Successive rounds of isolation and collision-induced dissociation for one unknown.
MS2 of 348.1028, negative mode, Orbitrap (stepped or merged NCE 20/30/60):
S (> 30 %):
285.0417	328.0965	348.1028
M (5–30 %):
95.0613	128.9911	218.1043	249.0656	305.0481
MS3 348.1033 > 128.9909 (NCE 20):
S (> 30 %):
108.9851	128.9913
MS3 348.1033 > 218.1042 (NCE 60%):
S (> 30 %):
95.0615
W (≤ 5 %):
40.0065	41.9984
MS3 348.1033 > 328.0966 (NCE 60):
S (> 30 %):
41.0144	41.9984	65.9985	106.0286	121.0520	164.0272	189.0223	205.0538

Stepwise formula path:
C16H16ClFN5O- -(C10H13N5O)-> C6H3ClF-
C16H16ClFN5O- -(C6H4ClF)-> C10H12N5O-
C16H16ClFN5O- -(FH)-> C16H15ClN5O-
{"adduct": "[M-H]-", "formula": "C16H17ClFN5O", "smiles": "CC(C)C(Nc1nc2c(cnn2C)c(=O)[nH]1)c1ccc(Cl)cc1F"}
